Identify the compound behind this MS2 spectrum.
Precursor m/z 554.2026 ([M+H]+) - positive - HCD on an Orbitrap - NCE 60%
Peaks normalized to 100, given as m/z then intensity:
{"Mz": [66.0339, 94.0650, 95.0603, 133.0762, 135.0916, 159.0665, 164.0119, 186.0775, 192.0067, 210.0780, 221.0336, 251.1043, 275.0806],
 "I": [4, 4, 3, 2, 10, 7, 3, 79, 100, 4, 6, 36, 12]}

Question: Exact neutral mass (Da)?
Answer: 553.1962
Question: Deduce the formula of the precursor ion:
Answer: C26H24F4N9O+
Question: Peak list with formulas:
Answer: 275.0806 C12H11F4N2O+, 221.0336 C8H5F4N2O+, 192.0067 C7H2F4NO+, 186.0775 C9H8N5+, 159.0665 C8H7N4+, 135.0916 C8H11N2+, 94.0650 C6H8N+, 66.0339 C4H4N+
Question: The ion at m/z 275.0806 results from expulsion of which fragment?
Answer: C14H13N7
Question: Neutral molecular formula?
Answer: C26H23F4N9O
Question: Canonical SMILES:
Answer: N#CCC1(n2cc(-c3ncnc4[nH]ccc34)cn2)CN(C2CCN(C(=O)c3ccnc(C(F)(F)F)c3F)CC2)C1
Question: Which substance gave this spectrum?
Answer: Itacitinib
